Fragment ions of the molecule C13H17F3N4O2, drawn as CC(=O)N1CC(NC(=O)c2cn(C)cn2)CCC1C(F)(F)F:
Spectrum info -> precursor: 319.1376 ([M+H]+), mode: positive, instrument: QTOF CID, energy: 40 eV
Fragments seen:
[152.068,505]
[132.062,34]
[126.067,86]
[109.040,1000]
[108.056,61]
[81.045,24]
Collision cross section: 165.7
